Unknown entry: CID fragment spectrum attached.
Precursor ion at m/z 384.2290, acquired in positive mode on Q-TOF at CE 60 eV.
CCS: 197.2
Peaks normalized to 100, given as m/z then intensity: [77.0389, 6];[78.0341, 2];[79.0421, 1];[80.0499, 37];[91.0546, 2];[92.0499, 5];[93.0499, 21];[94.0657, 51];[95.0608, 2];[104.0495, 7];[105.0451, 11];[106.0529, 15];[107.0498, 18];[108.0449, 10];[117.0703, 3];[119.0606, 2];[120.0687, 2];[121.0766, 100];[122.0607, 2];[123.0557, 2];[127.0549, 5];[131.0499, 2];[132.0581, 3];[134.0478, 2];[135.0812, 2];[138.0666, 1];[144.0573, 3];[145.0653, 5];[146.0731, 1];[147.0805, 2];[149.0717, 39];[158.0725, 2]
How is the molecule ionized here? [M+H]+. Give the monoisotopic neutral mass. 383.2209. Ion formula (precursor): C22H30N3O3+. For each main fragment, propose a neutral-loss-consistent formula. 149.0717 C8H9N2O+, 121.0766 C7H9N2+, 94.0657 C6H8N+. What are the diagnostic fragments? 77.0389 = phenyl. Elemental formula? C22H29N3O3. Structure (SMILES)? CCOc1ccc(C2(CNC(=O)c3cn(C)nc3C3CC3)CCOCC2)cc1. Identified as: 3-cyclopropyl-N-{[4-(4-ethoxyphenyl)oxan-4-yl]methyl}-1-methyl-1H-pyrazole-4-carboxamide.
